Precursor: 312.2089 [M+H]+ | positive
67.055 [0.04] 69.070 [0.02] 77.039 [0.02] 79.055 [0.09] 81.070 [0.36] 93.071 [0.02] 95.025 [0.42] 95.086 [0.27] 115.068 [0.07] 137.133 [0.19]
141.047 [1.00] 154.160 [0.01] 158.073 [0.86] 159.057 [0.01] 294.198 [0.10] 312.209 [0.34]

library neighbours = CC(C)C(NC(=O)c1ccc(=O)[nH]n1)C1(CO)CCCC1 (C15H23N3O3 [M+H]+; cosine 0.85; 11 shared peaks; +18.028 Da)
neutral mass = 311.2009
formula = C16H26FN3O2
fragments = 294.198 C16H25FN3O+; 158.073 C6H9FN3O+; 141.047 C6H6FN2O+; 137.133 C10H17+; 115.068 C5H8FN2+; 95.086 C7H11+; 81.070 C6H9+; 79.055 C6H7+
smiles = CC(C)C(NC(=O)c1cnn(CCF)c1)C1(CO)CCCC1
name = 1-(2-fluoroethyl)-N-{1-[1-(hydroxymethyl)cyclopentyl]-2-methylpropyl}-1H-pyrazole-4-carboxamide
instrument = Bruker timsTOF Pro 2
collision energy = stepped 20/40/60 eV
ccs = 176.4
